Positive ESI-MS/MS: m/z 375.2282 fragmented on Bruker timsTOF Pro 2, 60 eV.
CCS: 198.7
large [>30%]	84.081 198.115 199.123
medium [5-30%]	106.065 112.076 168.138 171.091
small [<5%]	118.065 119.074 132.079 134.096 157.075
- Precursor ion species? [M+H]+
- MolecularFormula: C21H30N2O4
- Unsaturation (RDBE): 8
- Candidate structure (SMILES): CC(Cc1ccc(NC(=O)C2CCCN(C(=O)C(C)(C)C)C2)cc1)C(=O)O
